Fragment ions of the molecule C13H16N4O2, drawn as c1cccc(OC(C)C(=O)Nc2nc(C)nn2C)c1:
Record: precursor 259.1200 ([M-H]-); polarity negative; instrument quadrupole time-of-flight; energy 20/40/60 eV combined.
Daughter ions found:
m/z:93.035 | relInt:999 | annotation:C6H5O-; m/z:187.099 | relInt:250 | annotation:C10H11N4-; m/z:165.078 | relInt:165 | annotation:C7H9N4O-; m/z:259.121 | relInt:148 | annotation:C13H15N4O2-; m/z:112.052 | relInt:64
